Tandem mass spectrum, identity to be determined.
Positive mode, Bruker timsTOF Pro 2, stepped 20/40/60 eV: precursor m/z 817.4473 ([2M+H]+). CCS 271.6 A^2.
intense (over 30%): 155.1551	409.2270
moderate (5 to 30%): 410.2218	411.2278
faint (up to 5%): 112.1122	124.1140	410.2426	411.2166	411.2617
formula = C20H32N4O3S
smiles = C1CCN(C(=O)NC(C)c2cccc(S(=O)(=O)N(C)C)c2)C12CCN(C)CC2
